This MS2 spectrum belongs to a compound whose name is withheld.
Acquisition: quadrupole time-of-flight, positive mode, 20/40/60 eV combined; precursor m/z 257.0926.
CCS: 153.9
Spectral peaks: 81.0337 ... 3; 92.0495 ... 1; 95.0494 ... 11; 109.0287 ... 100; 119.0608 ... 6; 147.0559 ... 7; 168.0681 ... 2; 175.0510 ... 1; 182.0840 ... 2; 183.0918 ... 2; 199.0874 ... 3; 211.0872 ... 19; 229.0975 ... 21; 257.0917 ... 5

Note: [M+H]+ assumed; M = 257.0926 - 1.0073 = 256.0853 Da.
Searched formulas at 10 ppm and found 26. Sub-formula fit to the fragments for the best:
C14H12N2O3 +2.1 ppm, 100%
C9H13ClN6O +5.4 ppm, 86%
C8H13N6O2P +6.1 ppm, 89%
C7H9FN8O2 +8.1 ppm, 78%
Best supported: C14H12N2O3, mass error +2.1 ppm, RDBE 10.
Here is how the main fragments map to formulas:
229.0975 C13H13N2O2+, loss of carbon monoxide (CO)
211.0872 C13H11N2O+, loss of CH2O2
147.0559 C8H7N2O+, loss of C6H6O2
119.0608 C7H7N2+, loss of C7H6O3
109.0287 C6H5O2+, loss of C8H8N2O
81.0337 C5H5O+, loss of C9H8N2O2
Pretty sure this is Cc1ccoc1C(=O)N1CC(=O)Nc2ccccc21 - formula checks out as C14H12N2O3.
